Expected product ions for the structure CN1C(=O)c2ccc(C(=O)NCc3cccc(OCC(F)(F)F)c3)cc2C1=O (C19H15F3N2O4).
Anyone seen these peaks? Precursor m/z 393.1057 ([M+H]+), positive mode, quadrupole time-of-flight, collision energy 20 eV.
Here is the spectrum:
INTENSE: m/z 189.053 [C9H8F3O+] 393.106 [C19H16F3N2O4+]
MODERATE: m/z 188.035
Ion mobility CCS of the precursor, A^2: 195.4
